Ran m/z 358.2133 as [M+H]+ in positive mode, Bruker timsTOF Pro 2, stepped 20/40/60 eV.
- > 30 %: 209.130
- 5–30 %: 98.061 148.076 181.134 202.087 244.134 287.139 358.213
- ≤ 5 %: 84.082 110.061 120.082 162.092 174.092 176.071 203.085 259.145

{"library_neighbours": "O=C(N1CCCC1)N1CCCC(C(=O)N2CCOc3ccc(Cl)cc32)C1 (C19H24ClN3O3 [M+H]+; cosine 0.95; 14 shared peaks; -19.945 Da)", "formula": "C20H27N3O3", "fragments": "287.139 C16H19N2O3+, 244.134 C15H18NO2+, 209.130 C11H17N2O2+, 202.087 C12H12NO2+, 181.134 C10H17N2O+, 162.092 C10H12NO+, 148.076 C9H10NO+, 98.061 C5H8NO+", "neutral_losses": "C4H9N (pyrrolidine) to 287.139", "diagnostic_ions": "84.082 = tetrahydropyridinium (piperidine type)", "groups": "amide; urea; benzene ring; piperidine; pyrrolidine", "smiles": "Cc1ccc2c(c1)OCCN2C(=O)C1CCCN(C(=O)N2CCCC2)C1"}
